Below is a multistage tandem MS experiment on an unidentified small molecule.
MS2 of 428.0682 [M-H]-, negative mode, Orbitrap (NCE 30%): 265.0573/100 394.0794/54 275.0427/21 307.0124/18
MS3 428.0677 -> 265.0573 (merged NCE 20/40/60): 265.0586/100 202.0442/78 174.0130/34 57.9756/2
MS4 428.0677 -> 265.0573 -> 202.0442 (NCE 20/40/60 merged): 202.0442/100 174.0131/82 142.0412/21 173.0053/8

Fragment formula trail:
C19H18N5OS3- -(C8H5NOS)-> C11H13N4S2- -(CH5NS)-> C10H8N3S-
1. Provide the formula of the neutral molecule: C19H19N5OS3
2. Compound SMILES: CSc1nc(NNC(=S)NC(=O)c2ccccc2)c2c3c(sc2n1)CCCC3
